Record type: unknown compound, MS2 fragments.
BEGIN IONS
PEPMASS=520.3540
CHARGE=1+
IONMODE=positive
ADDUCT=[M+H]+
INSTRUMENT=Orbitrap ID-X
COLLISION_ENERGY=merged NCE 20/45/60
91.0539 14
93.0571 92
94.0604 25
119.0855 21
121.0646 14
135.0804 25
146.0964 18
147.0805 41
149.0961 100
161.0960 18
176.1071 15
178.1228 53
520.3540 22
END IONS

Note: [M+H]+ assumed; M = 520.3540 - 1.0073 = 519.3467 Da.
The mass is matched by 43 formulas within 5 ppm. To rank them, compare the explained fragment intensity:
C25H45N9OS -0.1 ppm, 94%
C29H46FN3O4 -1.0 ppm, 94%
C32H45N3O3 +1.2 ppm, 94%
Result: C32H45N3O3 (+1.2 ppm, RDBE 12). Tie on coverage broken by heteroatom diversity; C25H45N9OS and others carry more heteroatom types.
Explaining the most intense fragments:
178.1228 C11H16NO+, loss of C21H30N2O2
161.0960 C11H13O+, loss of C21H33N3O2
149.0961 C10H13O+, loss of C22H33N3O2
147.0805 C10H11O+, loss of C22H35N3O2
146.0964 C10H12N+, loss of C22H34N2O3
135.0804 C9H11O+, loss of C23H35N3O2
119.0855 C9H11+, loss of C23H35N3O3
Solution: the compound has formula C32H45N3O3 and SMILES CNCCc1ccc(OC)c(Cc2cc(CCNC)cc(Cc3cc(CCNC)ccc3OC)c2OC)c1.
